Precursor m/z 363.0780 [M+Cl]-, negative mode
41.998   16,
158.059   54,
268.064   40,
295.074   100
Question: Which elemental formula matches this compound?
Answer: C17H17ClN4O
Question: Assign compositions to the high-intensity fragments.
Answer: 295.074 C16H12ClN4-, 268.064 C15H11ClN3-, 158.059 C8H6N4-
Question: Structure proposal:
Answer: COC(C)(CNc1ncnc2cnccc12)c1cccc(Cl)c1
Question: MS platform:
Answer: Orbitrap ID-X
Question: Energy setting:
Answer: 60% (normalized)
